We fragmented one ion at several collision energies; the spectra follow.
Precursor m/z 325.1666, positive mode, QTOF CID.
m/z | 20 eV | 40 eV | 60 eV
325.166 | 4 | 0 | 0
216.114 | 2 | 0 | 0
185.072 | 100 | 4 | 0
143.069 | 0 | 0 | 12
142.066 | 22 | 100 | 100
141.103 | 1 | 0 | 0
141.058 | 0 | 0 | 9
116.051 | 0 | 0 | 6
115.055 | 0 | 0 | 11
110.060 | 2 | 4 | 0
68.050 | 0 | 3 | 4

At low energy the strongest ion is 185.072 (C11H9N2O+), but at high energy 142.066 (C10H8N+) outgrows it.
1. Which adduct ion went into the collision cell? [M+H]+
2. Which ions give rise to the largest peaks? 185.072 C11H9N2O+; 142.066 C10H8N+
3. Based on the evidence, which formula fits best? C18H20N4O2
4. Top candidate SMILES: Cc1noc(C)c1CN(C)C(=O)NCc1cccc2cccnc12
5. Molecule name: 3-[(3,5-dimethyl-1,2-oxazol-4-yl)methyl]-3-methyl-1-[(quinolin-8-yl)methyl]urea
